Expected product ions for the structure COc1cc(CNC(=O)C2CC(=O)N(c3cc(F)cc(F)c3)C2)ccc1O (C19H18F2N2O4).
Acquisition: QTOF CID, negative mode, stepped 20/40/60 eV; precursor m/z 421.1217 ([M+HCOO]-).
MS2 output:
mz 375.1160; ab 2; label C19H17F2N2O4-
mz 239.0640; ab 100; label C11H9F2N2O2-
mz 234.0775; ab 38; label C12H12NO4-
mz 206.0815; ab 2; label C11H12NO3-
mz 136.0404; ab 3; label C7H6NO2-
mz 98.0248; ab 67; label C4H4NO2-
mz 70.0298; ab 3; label C3H4NO-
